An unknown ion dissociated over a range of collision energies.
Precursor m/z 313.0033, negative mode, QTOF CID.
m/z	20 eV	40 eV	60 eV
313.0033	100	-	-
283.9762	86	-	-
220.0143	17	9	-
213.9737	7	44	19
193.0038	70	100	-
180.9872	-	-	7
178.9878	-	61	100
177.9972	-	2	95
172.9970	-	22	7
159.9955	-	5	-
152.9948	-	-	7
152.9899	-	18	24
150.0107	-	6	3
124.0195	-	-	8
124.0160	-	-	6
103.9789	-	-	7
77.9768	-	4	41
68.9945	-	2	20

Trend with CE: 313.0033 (C10H9ClF3N2O2S-) dominant early, 178.9878 (C7H3ClF3-) dominant late.
{"adduct": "[M-H]-", "formula": "C10H10ClF3N2O2S", "smiles": "O=S(=O)(NC1CNC1)c1ccc(Cl)cc1C(F)(F)F"}
